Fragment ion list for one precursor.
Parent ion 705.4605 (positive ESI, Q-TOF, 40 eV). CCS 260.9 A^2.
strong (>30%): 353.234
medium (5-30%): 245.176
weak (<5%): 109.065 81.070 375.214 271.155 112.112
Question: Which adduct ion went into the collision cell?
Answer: [2M+H]+
Question: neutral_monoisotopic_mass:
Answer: 352.2263
Question: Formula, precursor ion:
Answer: C42H57N8O2+
Question: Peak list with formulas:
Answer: 353.234 C21H29N4O+; 245.176 C14H21N4+; 109.065 C7H9O+
Question: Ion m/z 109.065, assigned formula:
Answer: C7H9O+
Question: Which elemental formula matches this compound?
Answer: C21H28N4O
Question: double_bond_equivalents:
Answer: 10
Question: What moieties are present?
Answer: amide; nitrile; pyridine; piperidine
Question: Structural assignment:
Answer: CN(CCC1CCN(C(=O)C2CC2C2CC2)CC1)c1ccc(C#N)nc1
